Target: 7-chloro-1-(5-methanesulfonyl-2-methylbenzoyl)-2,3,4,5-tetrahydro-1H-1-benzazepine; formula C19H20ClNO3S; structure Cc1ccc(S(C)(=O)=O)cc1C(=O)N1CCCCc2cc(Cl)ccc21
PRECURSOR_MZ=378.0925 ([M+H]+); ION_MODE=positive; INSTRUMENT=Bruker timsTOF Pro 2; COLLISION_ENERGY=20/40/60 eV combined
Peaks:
mz: [378.0935, 197.0276, 107.0497, 166.0060, 169.0324, 77.0396, 90.0468, 180.0221, 119.0494]
I: [100, 59, 27, 18, 12, 3, 3, 3, 2]
label: ["C19H21ClNO3S+", "C9H9O3S+", null, "C8H5ClNO+", "C8H9O2S+", "C6H5+", "C7H6+", "C9H7ClNO+", "C8H7O+"]
CCS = 183.6
